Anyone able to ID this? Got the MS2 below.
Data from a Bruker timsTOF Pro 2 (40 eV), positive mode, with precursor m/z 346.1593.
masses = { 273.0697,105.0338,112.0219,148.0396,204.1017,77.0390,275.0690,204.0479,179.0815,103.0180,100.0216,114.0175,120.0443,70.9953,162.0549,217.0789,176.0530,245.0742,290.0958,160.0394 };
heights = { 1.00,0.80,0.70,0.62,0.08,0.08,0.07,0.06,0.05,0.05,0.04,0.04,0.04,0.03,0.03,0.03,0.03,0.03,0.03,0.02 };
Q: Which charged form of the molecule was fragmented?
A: [M+H]+
Q: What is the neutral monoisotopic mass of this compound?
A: 345.1511
Q: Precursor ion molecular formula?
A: C18H24N3O2S+
Q: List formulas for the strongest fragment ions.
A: 273.0697 C14H13N2O2S+; 112.0219 C5H6NS+; 105.0338 C7H5O+
Q: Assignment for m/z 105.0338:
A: C7H5O+
Q: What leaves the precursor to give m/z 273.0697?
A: C4H11N
Q: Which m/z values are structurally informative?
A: 105.0338 = benzoyl, 77.0390 = phenyl
Q: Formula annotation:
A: C18H23N3O2S
Q: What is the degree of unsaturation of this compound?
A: 9
Q: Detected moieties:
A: amide, benzene ring, thiazole
Q: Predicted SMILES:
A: Cc1ncc(CN(C)C(=O)c2ccc(C(=O)NC(C)(C)C)cc2)s1
